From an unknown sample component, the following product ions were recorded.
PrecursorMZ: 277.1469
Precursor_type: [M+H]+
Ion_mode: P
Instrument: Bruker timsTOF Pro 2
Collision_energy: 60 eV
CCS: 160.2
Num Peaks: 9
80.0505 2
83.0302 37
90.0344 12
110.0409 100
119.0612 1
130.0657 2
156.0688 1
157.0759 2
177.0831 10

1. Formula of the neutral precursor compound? C14H17FN4O
2. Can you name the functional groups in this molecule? methoxy; tertiary amine; pyridine; pyrrolidine; imidazole; aryl fluoride
3. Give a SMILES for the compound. COC1CC(c2ncc[nH]2)N(Cc2ccncc2F)C1
4. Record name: 3-fluoro-4-{[(4R)-2-(1H-imidazol-2-yl)-4-methoxypyrrolidin-1-yl]methyl}pyridine
